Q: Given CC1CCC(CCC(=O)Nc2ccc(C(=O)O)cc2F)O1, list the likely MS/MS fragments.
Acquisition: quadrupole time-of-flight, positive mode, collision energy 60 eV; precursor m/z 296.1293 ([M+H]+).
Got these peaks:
67.055 <7>(C5H7+)  77.040 <26>  79.019 <3>  79.055 <59>(C6H7+)  81.071 <75>(C6H9+)  85.028 <5>(C4H5O2+)  93.070 <18>(C7H9+)  95.086 <25>(C7H11+)  99.024 <44>  103.056 <4>  106.029 <72>(C6H4NO+)  110.040 <3>(C6H5FN+)  112.057 <9>(C6H7FN+)  126.035 <100>(C6H5FNO+)  154.030 <28>(C7H5FNO2+)  168.046 <2>(C8H7FNO2+)
